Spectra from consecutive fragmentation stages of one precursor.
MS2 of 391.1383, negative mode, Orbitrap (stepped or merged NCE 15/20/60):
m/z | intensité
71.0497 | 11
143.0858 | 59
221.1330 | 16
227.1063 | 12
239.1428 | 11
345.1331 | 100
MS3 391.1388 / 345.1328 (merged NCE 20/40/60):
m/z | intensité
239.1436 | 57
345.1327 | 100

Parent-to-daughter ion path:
C20H23O8-, minus CH2O2 gives C19H21O6-
ADDUCT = [M+HCOO]-
FORMULA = C19H22O6
CLASS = Lipids and lipid-like molecules > Prenol lipids > Diterpenoids
NP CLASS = Terpenoids; Diterpenoids; Gibberellins
NAME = Gibberellins
SMILES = CC12C(=O)OC3(C=CC1O)C1CCC4(O)CC1(CC4=C)C(C(=O)O)C32
